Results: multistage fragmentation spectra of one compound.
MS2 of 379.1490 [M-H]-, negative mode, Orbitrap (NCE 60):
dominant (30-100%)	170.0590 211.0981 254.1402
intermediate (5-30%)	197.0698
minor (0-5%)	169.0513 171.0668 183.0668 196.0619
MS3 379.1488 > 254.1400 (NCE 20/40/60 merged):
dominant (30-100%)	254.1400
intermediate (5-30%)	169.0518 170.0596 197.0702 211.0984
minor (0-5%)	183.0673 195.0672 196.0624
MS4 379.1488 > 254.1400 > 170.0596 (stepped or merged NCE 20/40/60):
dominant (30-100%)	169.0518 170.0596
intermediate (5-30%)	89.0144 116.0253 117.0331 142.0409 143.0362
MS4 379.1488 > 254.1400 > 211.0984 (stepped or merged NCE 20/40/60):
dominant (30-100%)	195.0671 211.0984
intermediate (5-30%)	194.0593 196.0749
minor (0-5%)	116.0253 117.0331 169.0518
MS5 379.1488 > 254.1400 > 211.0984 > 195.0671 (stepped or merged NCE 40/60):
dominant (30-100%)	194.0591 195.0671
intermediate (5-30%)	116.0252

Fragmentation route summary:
C17H18F3N6O- -(C3H2F3NO)-> C14H16N5- -(C5H10N)-> C9H6N4-
C17H18F3N6O- -(C3H2F3NO)-> C14H16N5- -(C2H5N)-> C12H11N4- -(CH4)-> C11H7N4-
- Chemical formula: C17H19F3N6O
- Best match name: Upadacitinib
- In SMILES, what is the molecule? CCC1CN(C(=O)NCC(F)(F)F)CC1c1cnc2cnc3[nH]ccc3n12
